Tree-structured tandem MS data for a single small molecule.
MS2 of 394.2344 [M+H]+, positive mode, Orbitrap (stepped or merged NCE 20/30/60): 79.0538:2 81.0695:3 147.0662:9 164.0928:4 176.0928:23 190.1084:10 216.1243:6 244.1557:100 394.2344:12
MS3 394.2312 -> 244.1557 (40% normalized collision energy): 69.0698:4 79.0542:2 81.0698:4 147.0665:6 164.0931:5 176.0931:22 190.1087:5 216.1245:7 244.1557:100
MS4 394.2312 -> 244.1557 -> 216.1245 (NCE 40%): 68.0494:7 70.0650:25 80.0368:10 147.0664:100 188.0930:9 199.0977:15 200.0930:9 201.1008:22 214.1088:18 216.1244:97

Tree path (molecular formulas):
C21H28N7O+ -(C8H10N2O)-> C13H18N5+ -(C2H4)-> C11H14N5+
1. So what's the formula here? C21H27N7O
2. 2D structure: Cc1nc(N2CCC(COc3cc(C4CCC4)ncn3)CC2)c2cnn(C)c2n1
